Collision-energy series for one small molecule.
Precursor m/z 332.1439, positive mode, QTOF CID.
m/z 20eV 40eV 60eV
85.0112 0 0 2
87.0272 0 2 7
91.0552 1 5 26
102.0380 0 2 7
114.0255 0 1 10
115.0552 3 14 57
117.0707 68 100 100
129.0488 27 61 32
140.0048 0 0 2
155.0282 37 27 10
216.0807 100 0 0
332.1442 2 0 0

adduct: [M+H]+
formula: C17H21N3O2S
smiles: c1nc(NC(=O)N(CCO)C2CCc3ccccc32)sc1CC
name: 1-(2,3-dihydro-1H-inden-1-yl)-3-(5-ethyl-1,3-thiazol-2-yl)-1-(2-hydroxyethyl)urea
